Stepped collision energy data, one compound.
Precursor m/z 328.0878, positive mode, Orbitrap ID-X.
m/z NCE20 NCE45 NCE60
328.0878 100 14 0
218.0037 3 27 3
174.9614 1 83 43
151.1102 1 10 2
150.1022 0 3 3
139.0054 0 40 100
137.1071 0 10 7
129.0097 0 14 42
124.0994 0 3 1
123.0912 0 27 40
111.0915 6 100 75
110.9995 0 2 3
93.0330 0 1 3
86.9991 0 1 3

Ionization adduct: [M+H]+
Best-fit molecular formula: C14H18ClN3O2S
Structure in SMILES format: Cc1nn(CCNS(=O)(=O)c2ccc(Cl)cc2)c(C)c1C
